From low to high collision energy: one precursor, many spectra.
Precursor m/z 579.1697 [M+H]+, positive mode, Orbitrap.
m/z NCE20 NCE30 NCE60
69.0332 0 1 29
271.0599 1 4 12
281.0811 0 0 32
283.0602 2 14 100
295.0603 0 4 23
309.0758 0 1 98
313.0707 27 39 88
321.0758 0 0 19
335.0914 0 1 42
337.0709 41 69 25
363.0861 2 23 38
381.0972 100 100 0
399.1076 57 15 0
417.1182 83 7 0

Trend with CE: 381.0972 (C21H17O7+) dominant early, 283.0602 (C16H11O5+) dominant late.
- Assign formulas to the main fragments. 417.1182 C21H21O9+; 399.1076 C21H19O8+; 381.0972 C21H17O7+; 363.0861 C21H15O6+; 337.0709 C19H13O6+; 335.0914 C20H15O5+; 321.0758 C19H13O5+; 313.0707 C17H13O6+
- Provide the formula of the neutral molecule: C27H30O14
- Compound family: Flavonoids / Flavonoid glycosides
- 2D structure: CC1OC(Oc2cc(O)c3c(=O)cc(-c4ccc(O)cc4)oc3c2C2OC(CO)C(O)C(O)C2O)C(O)C(O)C1O
